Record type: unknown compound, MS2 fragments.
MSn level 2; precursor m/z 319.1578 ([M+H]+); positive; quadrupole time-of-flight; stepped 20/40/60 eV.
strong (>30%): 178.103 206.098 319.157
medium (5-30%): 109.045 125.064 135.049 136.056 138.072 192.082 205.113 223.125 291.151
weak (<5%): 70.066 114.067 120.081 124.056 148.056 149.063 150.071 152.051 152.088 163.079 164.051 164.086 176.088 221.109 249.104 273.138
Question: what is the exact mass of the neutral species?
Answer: 318.1492
Question: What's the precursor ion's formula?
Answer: C16H20FN4O2+
Question: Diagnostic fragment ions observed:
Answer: 109.045 = fluorobenzyl
Question: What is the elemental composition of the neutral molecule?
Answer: C16H19FN4O2
Question: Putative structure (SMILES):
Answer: Cc1cc(F)ccc1N1CCCC(n2cc(CCO)nn2)C1=O
